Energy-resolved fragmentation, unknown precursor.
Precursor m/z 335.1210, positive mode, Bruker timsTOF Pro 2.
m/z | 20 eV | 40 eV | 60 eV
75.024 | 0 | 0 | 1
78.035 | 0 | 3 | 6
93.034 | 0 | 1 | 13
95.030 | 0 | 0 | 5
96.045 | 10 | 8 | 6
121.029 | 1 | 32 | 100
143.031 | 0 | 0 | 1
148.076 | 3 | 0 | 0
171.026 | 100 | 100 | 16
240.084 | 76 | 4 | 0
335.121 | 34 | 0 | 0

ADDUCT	[M+H]+
FRAGMENTS	240.084 C12H12F2NO2+, 171.026 C8H5F2O2+
FORMULA	C17H16F2N2O3
SMILES	O=C(c1ccc(OC(F)F)cc1)N1CCC(Oc2ccccn2)C1
